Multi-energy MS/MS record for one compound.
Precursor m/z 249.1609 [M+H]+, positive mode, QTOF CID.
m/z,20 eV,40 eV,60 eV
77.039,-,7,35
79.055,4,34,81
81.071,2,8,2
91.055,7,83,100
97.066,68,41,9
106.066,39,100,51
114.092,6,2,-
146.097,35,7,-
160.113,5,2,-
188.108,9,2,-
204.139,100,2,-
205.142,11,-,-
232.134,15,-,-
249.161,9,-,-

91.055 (C7H7+) becomes the base peak at high energy, while 204.139 (C13H18NO+) holds that role at low energy.
Major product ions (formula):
232.134 C14H18NO2+, 204.139 C13H18NO+, 146.097 C10H12N+, 106.066 C7H8N+, 97.066 C6H9O+, 91.055 C7H7+, 79.055 C6H7+, 77.039 C6H5+
What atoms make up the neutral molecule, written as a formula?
C14H20N2O2
Structure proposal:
CC1CC(NC(=O)C(N)c2ccccc2)CCO1
